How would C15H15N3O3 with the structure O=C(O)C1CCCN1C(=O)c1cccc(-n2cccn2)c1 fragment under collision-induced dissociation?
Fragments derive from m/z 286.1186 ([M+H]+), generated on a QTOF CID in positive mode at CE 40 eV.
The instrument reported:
<p m="143.061" h="1.00"/>(C9H7N2+)  <p m="171.056" h="0.75"/>(C10H7N2O+)  <p m="116.050" h="0.33"/>(C8H6N+)  <p m="142.053" h="0.10"/>(C9H6N2+)  <p m="117.045" h="0.07"/>  <p m="89.039" h="0.05"/>(C7H5+)
